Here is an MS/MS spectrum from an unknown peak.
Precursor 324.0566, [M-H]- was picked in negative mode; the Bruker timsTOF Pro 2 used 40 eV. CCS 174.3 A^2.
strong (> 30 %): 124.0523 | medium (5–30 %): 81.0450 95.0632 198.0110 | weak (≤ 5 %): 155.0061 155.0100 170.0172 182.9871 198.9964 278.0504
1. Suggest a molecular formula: C14H13ClFN3O3
2. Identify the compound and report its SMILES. Cn1nccc1C(=O)NC(CC(=O)O)c1ccc(Cl)c(F)c1
